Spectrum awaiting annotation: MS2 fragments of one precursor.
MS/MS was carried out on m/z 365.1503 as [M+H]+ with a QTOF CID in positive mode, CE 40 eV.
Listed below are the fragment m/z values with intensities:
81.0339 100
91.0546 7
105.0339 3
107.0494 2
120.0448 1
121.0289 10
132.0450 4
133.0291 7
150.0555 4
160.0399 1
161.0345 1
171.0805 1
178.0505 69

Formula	C21H20N2O4
Smiles	NC(=O)COc1cccc(C(=O)N(Cc2ccccc2)Cc2ccco2)c1
Name	N-benzyl-3-(carbamoylmethoxy)-N-[(furan-2-yl)methyl]benzamide
